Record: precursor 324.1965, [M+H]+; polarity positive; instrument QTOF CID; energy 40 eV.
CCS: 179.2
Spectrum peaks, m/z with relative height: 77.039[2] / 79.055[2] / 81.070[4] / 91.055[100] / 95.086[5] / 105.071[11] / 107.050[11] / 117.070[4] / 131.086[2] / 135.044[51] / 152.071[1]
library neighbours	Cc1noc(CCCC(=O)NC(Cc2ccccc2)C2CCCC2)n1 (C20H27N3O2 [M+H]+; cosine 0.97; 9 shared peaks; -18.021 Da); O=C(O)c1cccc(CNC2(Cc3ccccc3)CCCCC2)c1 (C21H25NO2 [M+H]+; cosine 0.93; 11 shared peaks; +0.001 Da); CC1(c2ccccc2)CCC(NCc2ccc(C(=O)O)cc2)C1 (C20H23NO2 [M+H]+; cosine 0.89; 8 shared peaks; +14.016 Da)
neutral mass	323.1885
candidate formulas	C21H25NO2 (+2.1 ppm), C11H26FN7OS (-3.5 ppm), C10H25N7O5 (-7.7 ppm), C14H30FN3S2 (+8.4 ppm), C15H30ClNO4 (+8.9 ppm); 22 CHNOPSFCl formulas within 10 ppm
formula	C21H25NO2
fragments	135.044 C8H7O2+, 107.050 C7H7O+, 91.055 C7H7+
diagnostic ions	91.055 = benzyl/tropylium
rdbe	10
groups	carboxylic acid; secondary amine; benzene ring
smiles	O=C(O)c1ccc(CNC2CCCCC2Cc2ccccc2)cc1
